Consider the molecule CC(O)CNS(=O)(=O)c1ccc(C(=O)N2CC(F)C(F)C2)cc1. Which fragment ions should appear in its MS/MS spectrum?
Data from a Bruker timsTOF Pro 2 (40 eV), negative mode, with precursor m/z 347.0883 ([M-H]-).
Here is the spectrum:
data <- data.frame(moz = c(210.074, 226.069, 289.047, 225.085, 186.056, 185.072, 66.036, 274.036, 170.061, 93.035, 249.036, 199.088),
  i = c(1.00, 0.64, 0.43, 0.42, 0.35, 0.35, 0.14, 0.09, 0.08, 0.07, 0.02, 0.02),
  ann = c("C11H10F2NO-", NA, "C11H11F2N2O3S-", NA, NA, NA, NA, "C11H10F2NO3S-", "C11H8NO-", NA, NA, NA))
